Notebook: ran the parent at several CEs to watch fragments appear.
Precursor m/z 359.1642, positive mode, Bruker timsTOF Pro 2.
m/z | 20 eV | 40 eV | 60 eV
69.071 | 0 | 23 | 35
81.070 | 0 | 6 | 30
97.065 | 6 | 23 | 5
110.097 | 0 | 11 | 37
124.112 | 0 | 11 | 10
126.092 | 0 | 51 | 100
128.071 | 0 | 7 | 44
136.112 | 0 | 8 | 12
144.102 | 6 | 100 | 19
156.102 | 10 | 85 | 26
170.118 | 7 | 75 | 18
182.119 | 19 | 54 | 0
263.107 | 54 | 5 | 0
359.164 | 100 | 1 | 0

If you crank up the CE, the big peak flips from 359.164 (C16H27N2O5S+) to 126.092 (C7H12NO+).
{"adduct": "[M+H]+", "formula": "C16H26N2O5S", "smiles": "CCC1C(C(=O)O)CCN1S(=O)(=O)C1CN(C(=O)C2CCCC2)C1"}
